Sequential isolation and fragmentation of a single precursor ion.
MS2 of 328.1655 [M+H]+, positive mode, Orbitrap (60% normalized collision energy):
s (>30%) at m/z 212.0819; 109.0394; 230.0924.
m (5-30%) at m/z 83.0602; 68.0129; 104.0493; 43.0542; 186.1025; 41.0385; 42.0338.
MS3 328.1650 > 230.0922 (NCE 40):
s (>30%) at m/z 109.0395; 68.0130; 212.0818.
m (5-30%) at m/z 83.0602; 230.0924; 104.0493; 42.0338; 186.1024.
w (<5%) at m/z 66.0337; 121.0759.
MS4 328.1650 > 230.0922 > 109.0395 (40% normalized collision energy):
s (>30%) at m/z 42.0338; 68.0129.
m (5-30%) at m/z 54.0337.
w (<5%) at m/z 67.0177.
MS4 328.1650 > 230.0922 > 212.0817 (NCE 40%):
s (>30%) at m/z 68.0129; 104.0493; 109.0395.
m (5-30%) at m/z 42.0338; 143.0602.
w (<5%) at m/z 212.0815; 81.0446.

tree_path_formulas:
C18H22N3O3+ -(C6H10O)-> C12H12N3O2+ -(H2O)-> C12H10N3O+
Q: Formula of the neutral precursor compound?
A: C18H21N3O3
Q: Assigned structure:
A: CCOC(=O)c1c(C)nc(-c2ccccc2)nc1NC(=O)C(C)C
